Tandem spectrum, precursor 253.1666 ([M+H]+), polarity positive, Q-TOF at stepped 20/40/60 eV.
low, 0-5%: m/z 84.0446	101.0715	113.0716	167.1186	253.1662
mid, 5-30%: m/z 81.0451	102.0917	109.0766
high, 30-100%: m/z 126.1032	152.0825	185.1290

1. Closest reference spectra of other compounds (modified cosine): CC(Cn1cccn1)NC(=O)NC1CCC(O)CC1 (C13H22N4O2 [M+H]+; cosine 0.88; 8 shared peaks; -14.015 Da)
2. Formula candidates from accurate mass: C12H20N4O2 (+2.8 ppm), C10H25N2O3P (-3.8 ppm), C11H25ClN2O2 (-4.5 ppm), C7H21ClN8 (+6.2 ppm), C11H24O6 (+8.1 ppm); 6 CHNOPSFCl formulas within 10 ppm
3. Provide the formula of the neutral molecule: C12H20N4O2
4. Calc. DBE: 5
5. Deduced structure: CC(Cn1cccn1)NC(=O)NCC1CCOC1
6. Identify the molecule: 1-[(oxolan-3-yl)methyl]-3-[1-(1H-pyrazol-1-yl)propan-2-yl]urea
